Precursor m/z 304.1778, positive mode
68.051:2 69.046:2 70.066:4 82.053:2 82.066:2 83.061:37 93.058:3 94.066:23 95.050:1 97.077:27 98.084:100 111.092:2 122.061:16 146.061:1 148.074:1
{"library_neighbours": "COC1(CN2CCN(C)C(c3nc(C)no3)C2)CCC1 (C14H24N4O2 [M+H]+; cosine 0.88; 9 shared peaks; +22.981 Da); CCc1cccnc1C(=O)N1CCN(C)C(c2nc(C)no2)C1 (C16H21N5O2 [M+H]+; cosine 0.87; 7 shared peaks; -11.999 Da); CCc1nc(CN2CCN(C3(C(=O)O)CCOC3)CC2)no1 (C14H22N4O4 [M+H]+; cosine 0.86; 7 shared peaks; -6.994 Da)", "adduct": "[M+H]+", "formula": "C15H21N5O2", "name": "6-methyl-2-{[4-methyl-3-(3-methyl-1,2,4-oxadiazol-5-yl)piperazin-1-yl]methyl}pyridin-3-ol", "smiles": "Cc1ccc(O)c(CN2CCN(C)C(c3nc(C)no3)C2)n1", "instrument": "Bruker timsTOF Pro 2", "collision_energy": "60 eV"}
